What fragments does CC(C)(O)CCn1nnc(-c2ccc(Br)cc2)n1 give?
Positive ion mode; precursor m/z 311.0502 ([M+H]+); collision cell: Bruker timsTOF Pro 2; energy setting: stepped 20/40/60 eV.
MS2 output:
311.0505:26 224.9776:100 196.9716:2 181.9604:47 154.9495:5 118.0530:28 103.0421:6 91.0422:6 69.0707:3
